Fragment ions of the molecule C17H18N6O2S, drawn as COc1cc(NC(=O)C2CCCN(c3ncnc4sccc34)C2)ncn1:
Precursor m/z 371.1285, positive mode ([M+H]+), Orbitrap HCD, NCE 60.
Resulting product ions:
- mz:42.0337 | rel:0.20 | label:C2H4N+
- mz:53.0384 | rel:0.24 | label:C4H5+
- mz:67.0539 | rel:0.93 | label:C5H7+
- mz:94.0648 | rel:0.49 | label:C6H8N+
- mz:126.0659 | rel:0.19 | label:C5H8N3O+
- mz:153.0114 | rel:1.00
- mz:164.0275 | rel:0.17 | label:C7H6N3S+
- mz:190.0433 | rel:0.17 | label:C9H8N3S+
- mz:192.0766 | rel:0.17 | label:C9H10N3O2+
- mz:218.0748 | rel:0.21 | label:C11H12N3S+
- mz:228.0590 | rel:0.20 | label:C12H10N3S+
- mz:246.0696 | rel:0.15 | label:C12H12N3OS+
